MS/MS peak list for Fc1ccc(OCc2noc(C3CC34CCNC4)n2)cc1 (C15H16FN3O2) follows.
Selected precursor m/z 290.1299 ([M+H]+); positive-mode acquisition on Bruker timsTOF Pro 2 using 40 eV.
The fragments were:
95.030; 0.49 = C6H4F+ / 97.046; 0.26 = C6H6F+ / 98.042; 0.10 / 110.046; 0.08 = C5H6N2O+ / 112.056; 0.08 / 119.061; 0.11 = C7H7N2+ / 122.041; 0.25 / 125.041; 0.29 = C7H6FO+ /
126.036; 0.17 / 137.052; 0.09 / 138.036; 0.14 / 139.067; 0.24 / 140.051; 0.22 / 147.055; 0.09 = C8H7N2O+ / 150.036; 0.71 / 167.062; 1.00 = C8H8FN2O+
Collision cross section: 159.7
